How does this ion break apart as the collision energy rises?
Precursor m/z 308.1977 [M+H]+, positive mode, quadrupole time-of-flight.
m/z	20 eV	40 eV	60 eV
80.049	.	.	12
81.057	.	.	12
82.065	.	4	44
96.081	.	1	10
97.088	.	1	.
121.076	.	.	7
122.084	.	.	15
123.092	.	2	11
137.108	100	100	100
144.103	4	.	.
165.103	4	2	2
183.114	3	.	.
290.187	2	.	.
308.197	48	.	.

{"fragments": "137.108 C8H13N2+; 123.092 C7H11N2+; 122.084 C7H10N2+; 96.081 C6H10N+; 82.065 C5H8N+; 81.057 C5H7N+; 80.049 C5H6N+", "formula": "C16H25N3O3", "smiles": "CC(CN(C(=O)C(C)c1c(C)nn(C)c1C)C1CC1)C(=O)O"}
